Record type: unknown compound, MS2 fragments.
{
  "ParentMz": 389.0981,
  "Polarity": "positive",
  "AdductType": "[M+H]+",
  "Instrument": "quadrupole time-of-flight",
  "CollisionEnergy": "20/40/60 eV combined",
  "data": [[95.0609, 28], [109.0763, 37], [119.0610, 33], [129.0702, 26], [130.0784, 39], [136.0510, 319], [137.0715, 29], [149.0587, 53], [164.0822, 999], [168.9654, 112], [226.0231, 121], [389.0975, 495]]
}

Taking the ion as [M+H]+, the neutral mass is 389.0981 - 1.0073 = 388.0908 Da.
Elemental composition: C18H21BrN4O, +2.4 ppm, RDBE 10.
Breaking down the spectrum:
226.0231 C10H13BrN+, loss of C8H9N3O
168.9654 C7H6Br+, loss of C11H16N4O
164.0822 C8H10N3O+, loss of C10H12BrN
149.0587 C7H7N3O+, loss of C11H15BrN
136.0510 C6H6N3O+, loss of C12H16BrN
Explained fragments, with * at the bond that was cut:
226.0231 *N1CC(Cc2ccccc2Br)C1
168.9654 *Cc1ccccc1Br
164.0822 *C(=O)Nc1cn(C)nc1C1CC1
149.0587 *C(=O)Nc1cn(*)nc1C1CC1
The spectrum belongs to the C18H21BrN4O compound Cn1cc(NC(=O)N2CC(Cc3ccccc3Br)C2)c(C2CC2)n1.
